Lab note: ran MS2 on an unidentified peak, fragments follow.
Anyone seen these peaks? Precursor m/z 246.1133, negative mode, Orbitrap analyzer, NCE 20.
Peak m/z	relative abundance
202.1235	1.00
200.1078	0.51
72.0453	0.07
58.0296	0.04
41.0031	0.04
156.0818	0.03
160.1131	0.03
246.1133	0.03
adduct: [M-H]-
formula: C14H17NO3
smiles: CC(=O)N1CCC(C(=O)O)(c2ccccc2)CC1
name: 1-acetyl-4-phenylpiperidine-4-carboxylic acid
